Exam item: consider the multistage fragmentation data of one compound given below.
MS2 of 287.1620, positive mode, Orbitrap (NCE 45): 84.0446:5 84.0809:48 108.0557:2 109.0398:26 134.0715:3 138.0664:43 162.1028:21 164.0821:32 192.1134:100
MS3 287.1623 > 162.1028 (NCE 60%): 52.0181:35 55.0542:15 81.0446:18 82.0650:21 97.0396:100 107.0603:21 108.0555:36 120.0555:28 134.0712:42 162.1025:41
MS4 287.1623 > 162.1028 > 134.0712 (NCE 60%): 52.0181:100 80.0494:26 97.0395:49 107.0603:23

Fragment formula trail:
C14H19N6O+ -(C5H7N3O)-> C9H12N3+ -(C2H4)-> C7H8N3+
1. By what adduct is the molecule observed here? [M+H]+
2. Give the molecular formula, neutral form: C14H18N6O
3. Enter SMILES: Cc1cc(=O)[nH]c(N2CCCC(Nc3cnccn3)C2)n1
